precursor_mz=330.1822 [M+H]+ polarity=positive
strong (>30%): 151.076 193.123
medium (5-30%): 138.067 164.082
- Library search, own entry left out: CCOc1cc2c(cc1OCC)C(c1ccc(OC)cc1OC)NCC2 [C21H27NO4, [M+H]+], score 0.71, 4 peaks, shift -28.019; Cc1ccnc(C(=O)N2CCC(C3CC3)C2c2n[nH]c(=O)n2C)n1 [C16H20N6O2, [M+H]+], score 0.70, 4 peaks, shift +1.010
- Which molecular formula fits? C18H23N3O3
- Elemental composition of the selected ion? C18H24N3O3+
- IHD? 9
- Putative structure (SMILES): COc1cc(C(C)Nc2cc(C(N)=O)ccn2)ccc1OC(C)C
- Which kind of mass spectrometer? Bruker timsTOF Pro 2
- Which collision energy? 20 eV
- Collision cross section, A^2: 188.0
